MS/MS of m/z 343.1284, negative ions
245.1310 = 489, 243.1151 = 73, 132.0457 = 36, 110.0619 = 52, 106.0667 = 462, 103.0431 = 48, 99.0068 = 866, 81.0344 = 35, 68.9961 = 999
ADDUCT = [M-H]-
FORMULA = C16H19F3N2O3
SMILES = CN1C(=O)CCCC1C(=O)Nc1ccc(COCC(F)(F)F)cc1
INSTRUMENT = Bruker timsTOF Pro 2
COLLISION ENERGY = 40 eV
CCS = 184.7
